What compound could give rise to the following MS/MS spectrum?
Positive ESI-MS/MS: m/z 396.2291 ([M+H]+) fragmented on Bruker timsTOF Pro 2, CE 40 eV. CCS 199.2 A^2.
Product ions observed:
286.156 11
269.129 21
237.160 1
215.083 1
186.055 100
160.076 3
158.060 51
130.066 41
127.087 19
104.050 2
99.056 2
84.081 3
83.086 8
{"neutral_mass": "395.2209", "fragments": "286.156 C16H20N3O2+, 269.129 C16H17N2O2+, 186.055 C11H8NO2+, 158.060 C10H8NO+, 130.066 C9H8N+, 127.087 C6H11N2O+, 84.081 C5H10N+, 83.086 C6H11+", "diagnostic_ions": "84.081 = tetrahydropyridinium (piperidine type)", "formula": "C23H29N3O3", "rdbe": "11", "groups": "amide, benzene ring, piperidine", "smiles": "C1CN(C(=O)c2oc(-c3ccccc3)nc2C)CCC1NC(=O)CC1CCCC1"}
